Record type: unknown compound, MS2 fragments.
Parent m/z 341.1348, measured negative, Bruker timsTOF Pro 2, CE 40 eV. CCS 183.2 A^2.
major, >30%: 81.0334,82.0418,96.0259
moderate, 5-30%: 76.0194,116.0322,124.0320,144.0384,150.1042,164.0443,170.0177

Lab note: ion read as [M-H]-, so M = 341.1348 + 1.0073 = 342.1421 Da.
66 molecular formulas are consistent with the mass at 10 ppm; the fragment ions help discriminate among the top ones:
C16H21ClF2N4 -0.6 ppm, 100%
C14H17F3N6O +1.4 ppm, 100%
C17H16F2N6 +4.8 ppm, 100%
C14H20F2N6S -5.1 ppm, 100%
While C14H17F3N6O and C17H16F2N6 explain an equal share of the peaks, the assignment goes to C14H17F3N6O (+1.4 ppm, RDBE 8).
Peak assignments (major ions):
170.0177 C6H2F2N3O-, loss of C8H14FN3
164.0443 C5H5F3N3-, loss of C9H11N3O
150.1042 C8H12N3-, loss of C6H4F3N3O
144.0384 C5H4F2N3-, loss of C9H12FN3O
124.0320 C5H3FN3-, loss of C9H13F2N3O
116.0322 C5H4F2N-, loss of C9H12FN5O
76.0194 C5H2N-, loss of C9H14F3N5O
These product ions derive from CC(C1CC1)n1nccc1NC(=O)Nc1ccn(CC(F)(F)F)n1, molecular formula C14H17F3N6O.
